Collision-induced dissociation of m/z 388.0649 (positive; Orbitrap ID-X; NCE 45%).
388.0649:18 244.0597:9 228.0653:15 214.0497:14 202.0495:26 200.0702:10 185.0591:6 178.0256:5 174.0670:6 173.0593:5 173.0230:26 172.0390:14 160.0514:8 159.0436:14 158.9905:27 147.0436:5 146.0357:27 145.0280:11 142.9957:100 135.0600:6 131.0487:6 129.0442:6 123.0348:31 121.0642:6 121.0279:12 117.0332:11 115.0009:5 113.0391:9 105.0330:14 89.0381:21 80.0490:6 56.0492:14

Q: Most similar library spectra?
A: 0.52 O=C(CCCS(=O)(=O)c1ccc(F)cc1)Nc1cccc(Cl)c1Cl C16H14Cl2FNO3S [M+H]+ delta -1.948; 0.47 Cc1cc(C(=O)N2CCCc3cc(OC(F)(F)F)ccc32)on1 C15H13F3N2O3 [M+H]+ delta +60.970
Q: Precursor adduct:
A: [M+H]+
Q: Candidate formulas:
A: C19H14FNO5S (-0.1 ppm), C15H13N7O2S2 (+1.1 ppm), C13H14ClN5O7 (-1.4 ppm), C9H16Cl2FN9OS (+4.3 ppm); 90 CHNOPSFCl formulas within 5 ppm
Q: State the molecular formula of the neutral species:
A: C19H14FNO5S
Q: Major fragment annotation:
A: 228.0653 C13H10NO3+, 214.0497 C12H8NO3+, 202.0495 C11H8NO3+, 173.0230 C10H5O3+, 158.9905 C6H4FO2S+, 146.0357 C9H6O2+, 142.9957 C6H4FOS+, 56.0492 C3H6N+
Q: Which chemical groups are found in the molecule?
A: amide, sulfone, benzene ring, aryl fluoride
Q: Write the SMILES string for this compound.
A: O=C(c1cc(=O)c2ccccc2o1)N1CC(S(=O)(=O)c2ccc(F)cc2)C1
